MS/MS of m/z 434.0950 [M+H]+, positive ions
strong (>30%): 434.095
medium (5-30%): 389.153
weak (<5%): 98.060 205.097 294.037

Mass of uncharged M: 433.0878
Which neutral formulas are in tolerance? C18H19N5O4S2 (-0.3 ppm), C24H17FNO4P (-0.5 ppm), C18H25ClNO5PS (-0.5 ppm), C13H20ClF3N5O4P (-3.8 ppm); 140 CHNOPSFCl formulas within 5 ppm
Q: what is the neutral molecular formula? C18H19N5O4S2
Formula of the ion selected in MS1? C18H20N5O4S2+
Q: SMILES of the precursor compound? Cc1sc(-c2nnc(C(=O)N3CCCC3)o2)cc1S(=O)(=O)NCc1cccnc1
Name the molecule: 2-METHYL-N-[(PYRIDIN-3-YL)METHYL]-5-[5-(PYRROLIDINE-1-CARBONYL)-1,3,4-OXADIAZOL-2-YL]THIOPHENE-3-SULFONAMIDE
Which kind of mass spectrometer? Orbitrap ID-X
CE: NCE 20%
